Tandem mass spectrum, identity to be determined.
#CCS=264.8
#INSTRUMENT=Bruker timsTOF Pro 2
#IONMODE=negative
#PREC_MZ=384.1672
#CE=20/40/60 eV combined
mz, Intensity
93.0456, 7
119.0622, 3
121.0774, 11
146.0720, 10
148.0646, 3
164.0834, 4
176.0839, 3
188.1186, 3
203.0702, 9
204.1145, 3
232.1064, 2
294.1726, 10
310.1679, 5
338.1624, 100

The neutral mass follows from [M+HCOO]- as 384.1672 - 44.9982 = 339.1690 Da.
31 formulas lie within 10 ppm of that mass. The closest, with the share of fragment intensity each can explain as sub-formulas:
C18H21N5O2 -1.6 ppm, 100%
C15H22FN5O3 -4.9 ppm, 100%
C16H26N3O3P -6.4 ppm, 100%
C17H26ClN3O2 -7.0 ppm, 99%
Parsimony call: C18H21N5O2 (-1.6 ppm, RDBE 11) beats C15H22FN5O3, which covers the fragments equally but needs more heteroatom kinds.
The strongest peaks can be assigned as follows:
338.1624 C18H20N5O2-, loss of formic acid from the adduct (CH2O2)
310.1679 C17H20N5O-, loss of C2H2O3
294.1726 C17H20N5-, loss of C2H2O4
204.1145 C11H14N3O-, loss of C8H8N2O3
188.1186 C11H14N3-, loss of C8H8N2O4
164.0834 C8H10N3O-, loss of C11H12N2O3
146.0720 C8H8N3-, loss of C11H14N2O4
121.0774 C7H9N2-, loss of C12H13N3O4
93.0456 C5H5N2-, loss of C14H17N3O4
Give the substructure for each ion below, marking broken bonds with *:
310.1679 *C(CCCN(*)c1cccnc1)NC(=O)c1[nH]nc2c1CCCC2
204.1145 *CCC(*)NC(=O)c1[nH]nc2c1CCCC2
164.0834 *NC(=O)c1[nH]nc2c1CCCC2
121.0774 *c1[nH]nc2c1CCCC2
Output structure O=C(NC1CCCN(c2cccnc2)C1=O)c1[nH]nc2c1CCCC2, formula C18H21N5O2.
